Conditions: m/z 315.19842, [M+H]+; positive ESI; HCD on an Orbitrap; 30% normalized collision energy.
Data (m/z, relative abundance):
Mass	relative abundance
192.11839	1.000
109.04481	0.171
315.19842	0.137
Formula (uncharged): C18H23FN4. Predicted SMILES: Cc1cnc(N(C)C2CCCN(Cc3ccccc3F)C2)nc1.
